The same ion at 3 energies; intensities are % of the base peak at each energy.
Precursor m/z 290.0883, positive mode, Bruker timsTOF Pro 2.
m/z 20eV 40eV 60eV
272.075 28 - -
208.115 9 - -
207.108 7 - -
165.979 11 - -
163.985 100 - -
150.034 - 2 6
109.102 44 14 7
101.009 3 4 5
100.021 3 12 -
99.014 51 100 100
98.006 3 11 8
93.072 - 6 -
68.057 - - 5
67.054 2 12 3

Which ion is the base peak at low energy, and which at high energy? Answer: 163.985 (C4H6NO2S2+) and 99.014 (C4H5NS+), respectively.
Q: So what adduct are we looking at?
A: [M+H]+
Q: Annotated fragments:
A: 163.985 C4H6NO2S2+, 109.102 C8H13+, 100.021 C4H6NS+, 99.014 C4H5NS+, 98.006 C4H4NS+, 67.054 C5H7+
Q: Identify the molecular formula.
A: C12H19NO3S2
Q: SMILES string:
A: CC1CCC(O)(CS(=O)(=O)Cc2nccs2)CC1
